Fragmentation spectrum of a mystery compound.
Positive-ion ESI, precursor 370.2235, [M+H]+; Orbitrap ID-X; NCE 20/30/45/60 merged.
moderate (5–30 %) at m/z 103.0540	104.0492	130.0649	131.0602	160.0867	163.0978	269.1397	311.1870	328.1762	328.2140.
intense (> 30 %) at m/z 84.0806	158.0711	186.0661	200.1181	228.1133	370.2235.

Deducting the [M+H]+ adduct from the precursor gives 370.2235 - 1.0073 = 369.2162 Da.
Exam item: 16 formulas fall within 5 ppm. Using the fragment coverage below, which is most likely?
C20H27N5O2 -0.7 ppm, 100%
C11H29FN9O2P -1.0 ppm, 91%
C15H28ClN9 +1.6 ppm, 63%
Scoring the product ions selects C20H27N5O2 (mass error -0.7 ppm, RDBE 10).
Fragment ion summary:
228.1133 C13H14N3O+, loss of C7H14N2O
200.1181 C12H14N3+, loss of C8H14N2O2
186.0661 C10H8N3O+, loss of C10H20N2O
158.0711 C9H8N3+, loss of C11H20N2O2
84.0806 C5H10N+, loss of C15H18N4O2; tetrahydropyridinium (piperidine type)
Substructure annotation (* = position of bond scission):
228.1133 *C(=O)c1cc(C2CC2)nc2c1cnn2C(C)C
200.1181 *c1cc(C2CC2)nc2c1cnn2C(C)C
84.0806 *C1CCCN(*)C1
Hence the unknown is CC(=O)NC1CCCN(C(=O)c2cc(C3CC3)nc3c2cnn3C(C)C)C1, corresponding to C20H27N5O2.
